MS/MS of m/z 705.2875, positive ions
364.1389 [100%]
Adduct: [2M+Na]+
Formula: C17H19N5O3
Fragments: 364.1389 C17H19N5NaO3+
Instrument: Bruker timsTOF Pro 2
Collision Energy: 40 eV
Ccs: 255.5
